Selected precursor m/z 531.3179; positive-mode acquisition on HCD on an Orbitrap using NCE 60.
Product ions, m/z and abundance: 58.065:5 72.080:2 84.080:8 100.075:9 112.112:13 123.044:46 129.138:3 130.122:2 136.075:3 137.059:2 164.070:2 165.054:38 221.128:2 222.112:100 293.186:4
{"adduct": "[M+H]+", "formula": "C28H42N4O6", "smiles": "NCCCN(CCCCNCCCNC(=O)CCc1ccc(O)c(O)c1)C(=O)CCc1ccc(O)c(O)c1", "name": "Kukoamine B", "reported_from": "Solanum tuberosum, Lycium chinense"}
